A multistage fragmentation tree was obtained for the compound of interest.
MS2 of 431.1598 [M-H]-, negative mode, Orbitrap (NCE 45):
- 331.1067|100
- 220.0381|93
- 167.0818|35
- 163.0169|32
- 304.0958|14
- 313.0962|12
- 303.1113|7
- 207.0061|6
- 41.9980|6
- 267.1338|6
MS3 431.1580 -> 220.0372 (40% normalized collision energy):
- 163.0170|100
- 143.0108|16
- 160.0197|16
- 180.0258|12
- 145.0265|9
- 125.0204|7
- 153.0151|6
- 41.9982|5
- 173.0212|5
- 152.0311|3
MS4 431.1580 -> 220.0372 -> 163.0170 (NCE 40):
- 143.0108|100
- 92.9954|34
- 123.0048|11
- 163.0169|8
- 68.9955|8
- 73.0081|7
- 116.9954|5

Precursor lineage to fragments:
C20H23F4N2O4- -(C8H18FNO4)-> C12H5F3N-
FORMULA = C20H24F4N2O4
SMILES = CC(C)(C)OC(=O)N1CCC(C(=O)NCC(=O)c2ccc(F)c(C(F)(F)F)c2)CC1
